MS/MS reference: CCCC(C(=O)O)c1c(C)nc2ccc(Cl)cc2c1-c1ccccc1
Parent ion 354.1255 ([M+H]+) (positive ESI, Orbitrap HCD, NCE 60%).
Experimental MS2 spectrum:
m_z = { 216.058, 230.097, 231.104, 251.049, 252.057, 253.065, 254.073, 264.058, 265.065, 266.073, 278.073, 280.089, 292.053, 293.061, 294.068, 294.105, 296.047, 308.120, 310.063, 354.126 };
rel_int = { 37, 57, 150, 157, 98, 211, 56, 46, 1000, 755, 350, 950, 43, 36, 136, 34, 222, 689, 612, 112 };
